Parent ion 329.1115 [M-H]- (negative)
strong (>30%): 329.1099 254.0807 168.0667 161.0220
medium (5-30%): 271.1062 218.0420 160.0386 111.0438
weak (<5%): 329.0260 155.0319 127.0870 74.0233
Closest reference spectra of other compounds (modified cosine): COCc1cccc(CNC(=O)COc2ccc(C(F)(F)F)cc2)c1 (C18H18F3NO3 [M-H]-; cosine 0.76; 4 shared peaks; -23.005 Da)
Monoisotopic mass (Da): 330.1191
Identify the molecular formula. C15H17F3N2O3
Label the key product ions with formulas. 271.1062 C13H14F3N2O-; 254.0807 C13H11F3NO-; 168.0667 C8H10NO3-; 161.0220 C7H4F3O-; 74.0233 C2H4NO2-
Structural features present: amide; benzene ring; trifluoromethyl
Give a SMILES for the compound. NC(=O)C1CCCC1NC(=O)COc1cccc(C(F)(F)F)c1
Instrument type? Bruker timsTOF Pro 2
Which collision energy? 20 eV
CCS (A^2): 183.1
